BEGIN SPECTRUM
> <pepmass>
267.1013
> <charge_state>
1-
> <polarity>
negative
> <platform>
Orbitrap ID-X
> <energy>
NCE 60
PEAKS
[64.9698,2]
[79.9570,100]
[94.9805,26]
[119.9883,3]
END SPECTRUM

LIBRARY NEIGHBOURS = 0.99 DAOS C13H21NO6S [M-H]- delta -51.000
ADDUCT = [M-H]-
FORMULA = C9H20N2O5S
DIAGNOSTIC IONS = 79.9570 = SO3 radical anion
GROUPS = alcohol, tertiary amine, sulfonic acid, piperazine
SMILES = O=S(=O)(O)CC(O)CN1CCN(CCO)CC1
NAME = HEPPSO
